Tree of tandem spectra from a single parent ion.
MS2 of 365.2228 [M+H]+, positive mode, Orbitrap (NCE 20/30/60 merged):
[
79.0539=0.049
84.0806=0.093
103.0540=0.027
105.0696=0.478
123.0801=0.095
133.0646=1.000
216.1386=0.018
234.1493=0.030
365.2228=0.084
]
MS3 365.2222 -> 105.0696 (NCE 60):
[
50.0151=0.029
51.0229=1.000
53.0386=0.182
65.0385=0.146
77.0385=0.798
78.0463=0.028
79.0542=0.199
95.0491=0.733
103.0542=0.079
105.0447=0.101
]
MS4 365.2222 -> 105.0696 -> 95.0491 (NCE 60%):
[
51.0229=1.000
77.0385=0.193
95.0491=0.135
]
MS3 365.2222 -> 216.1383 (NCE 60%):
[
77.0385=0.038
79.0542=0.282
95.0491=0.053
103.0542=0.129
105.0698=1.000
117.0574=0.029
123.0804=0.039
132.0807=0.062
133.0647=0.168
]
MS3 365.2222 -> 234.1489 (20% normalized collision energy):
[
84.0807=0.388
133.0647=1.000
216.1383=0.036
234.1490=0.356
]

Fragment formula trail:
C23H29N2O2+ -(C15H20N2O2)-> C8H9+
C23H29N2O2+ -(C9H11NO)-> C14H18NO+
Identify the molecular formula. C23H28N2O2
Canonical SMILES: Cc1cccc(C(=O)NC2(C)CCN(C(=O)c3cccc(C)c3C)C2)c1C
